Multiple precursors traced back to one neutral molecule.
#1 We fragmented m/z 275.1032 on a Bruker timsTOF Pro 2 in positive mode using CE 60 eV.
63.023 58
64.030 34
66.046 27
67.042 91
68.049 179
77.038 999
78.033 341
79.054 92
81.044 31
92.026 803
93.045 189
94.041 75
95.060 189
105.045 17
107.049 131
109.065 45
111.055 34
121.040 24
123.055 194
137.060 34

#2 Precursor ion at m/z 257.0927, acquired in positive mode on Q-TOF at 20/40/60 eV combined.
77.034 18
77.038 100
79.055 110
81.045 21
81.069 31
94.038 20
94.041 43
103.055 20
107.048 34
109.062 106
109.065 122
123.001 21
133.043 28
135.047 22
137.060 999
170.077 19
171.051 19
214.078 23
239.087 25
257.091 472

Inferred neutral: 274.0959 from 275.1032 as [M+H]+, 274.0960 from 257.0927 as [M+H-H2O]+
1. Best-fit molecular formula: C14H14N2O4
2. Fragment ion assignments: from the [M+H]+ precursor, 123.055 C6H7N2O+, 93.045 C5H5N2+, 92.026 C6H4O+, 78.033 C5H4N+, 77.038 C6H5+
3. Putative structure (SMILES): COc1cccc(OCC(=O)Nc2cccnc2O)c1
4. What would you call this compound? N-(2-hydroxypyridin-3-yl)-2-(3-methoxyphenoxy)acetamide
